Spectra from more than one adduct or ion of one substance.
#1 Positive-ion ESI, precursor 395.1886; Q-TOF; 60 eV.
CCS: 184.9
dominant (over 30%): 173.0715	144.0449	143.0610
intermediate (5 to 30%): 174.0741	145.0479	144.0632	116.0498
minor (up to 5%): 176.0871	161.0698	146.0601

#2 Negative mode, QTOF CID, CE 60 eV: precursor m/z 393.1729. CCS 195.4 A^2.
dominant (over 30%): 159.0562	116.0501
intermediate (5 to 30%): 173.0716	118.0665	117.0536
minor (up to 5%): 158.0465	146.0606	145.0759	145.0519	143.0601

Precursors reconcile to 394.1813 from 395.1886 as [M+H]+, 394.1802 from 393.1729 as [M-H]-.
1. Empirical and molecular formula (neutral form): C22H23FN4O2
2. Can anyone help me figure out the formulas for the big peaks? from the [M+H]+ precursor, 176.0871 C11H11FN+; 173.0715 C10H9N2O+; 161.0698 C9H9N2O+; 144.0449 C9H6NO+; 116.0498 C8H6N+
3. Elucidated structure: Cc1cccc2c(=O)n(CC(=O)NCC3CCN(c4ccc(F)cc4)C3)cnc12
